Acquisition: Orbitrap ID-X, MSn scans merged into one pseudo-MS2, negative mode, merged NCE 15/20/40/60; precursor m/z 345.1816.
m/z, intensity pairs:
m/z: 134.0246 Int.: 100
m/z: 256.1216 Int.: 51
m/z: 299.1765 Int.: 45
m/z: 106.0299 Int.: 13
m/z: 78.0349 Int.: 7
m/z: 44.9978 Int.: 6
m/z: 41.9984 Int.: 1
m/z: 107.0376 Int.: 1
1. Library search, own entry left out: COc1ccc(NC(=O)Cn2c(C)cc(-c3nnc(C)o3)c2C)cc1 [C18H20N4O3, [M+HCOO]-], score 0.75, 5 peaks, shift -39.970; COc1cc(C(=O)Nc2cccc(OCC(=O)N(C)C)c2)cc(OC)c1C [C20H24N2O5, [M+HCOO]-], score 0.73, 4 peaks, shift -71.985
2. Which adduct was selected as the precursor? [M+HCOO]-
3. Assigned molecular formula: C18H24N2O2
4. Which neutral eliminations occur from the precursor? CH2O2 (formic acid from the adduct) to 299.1765
5. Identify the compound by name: N-(4-isopropoxyphenyl)-3-methyl-2-(1H-pyrrol-1-yl)butanamide
6. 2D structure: CC(C)Oc1ccc(NC(=O)C(C(C)C)n2cccc2)cc1
